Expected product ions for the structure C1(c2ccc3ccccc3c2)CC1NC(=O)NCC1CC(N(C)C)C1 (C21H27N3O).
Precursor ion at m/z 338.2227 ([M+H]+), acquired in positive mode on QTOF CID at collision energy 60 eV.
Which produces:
mz,intensity,formula
67.0551,232,C5H7+
84.0813,103,C5H10N+
112.1127,124,C7H14N+
115.0550,123,
128.0625,114,C10H8+
141.0704,483,C11H9+
151.0550,91,C12H7+
152.0627,999,C12H8+
155.1187,160,C8H15N2O+
165.0703,847,C13H9+
167.0856,508,C13H11+
Collision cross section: 188.6
